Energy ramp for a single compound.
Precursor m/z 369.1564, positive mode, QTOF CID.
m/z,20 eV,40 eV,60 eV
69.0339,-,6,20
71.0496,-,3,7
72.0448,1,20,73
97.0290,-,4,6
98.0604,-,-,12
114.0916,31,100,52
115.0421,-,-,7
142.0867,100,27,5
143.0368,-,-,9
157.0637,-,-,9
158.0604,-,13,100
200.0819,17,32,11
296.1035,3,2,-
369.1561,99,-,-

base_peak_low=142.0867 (C7H12NO2+); base_peak_high=158.0604 (C10H8NO+)
ADDUCT	[M+H]+
FRAGMENTS	200.0819 C11H10N3O+; 158.0604 C10H8NO+; 142.0867 C7H12NO2+; 114.0916 C6H12NO+; 98.0604 C5H8NO+; 72.0448 C3H6NO+; 69.0339 C4H5O+
FORMULA	C19H20N4O4
NAME	rac-(2R,5S)-5-[3-(6-methoxyquinolin-2-yl)-1,2,4-oxadiazol-5-yl]-N,N-dimethyloxolane-2-carboxamide
SMILES	COc1ccc2nc(-c3noc(C4CCC(C(=O)N(C)C)O4)n3)ccc2c1
